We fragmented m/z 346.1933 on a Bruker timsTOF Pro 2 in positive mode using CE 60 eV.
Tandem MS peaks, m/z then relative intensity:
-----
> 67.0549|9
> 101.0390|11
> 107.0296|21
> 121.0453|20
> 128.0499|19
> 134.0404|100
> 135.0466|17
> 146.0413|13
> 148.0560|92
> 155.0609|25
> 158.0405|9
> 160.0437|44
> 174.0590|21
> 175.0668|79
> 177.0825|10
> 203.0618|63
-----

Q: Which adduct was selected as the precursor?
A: [M+H]+
Q: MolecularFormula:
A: C19H24FN3O2
Q: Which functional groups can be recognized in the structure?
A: amide, alcohol, benzene ring, pyrazole, aryl fluoride
Q: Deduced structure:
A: Cn1cc(-c2ccc(F)c(C(=O)NCCC3CCCCC3O)c2)cn1
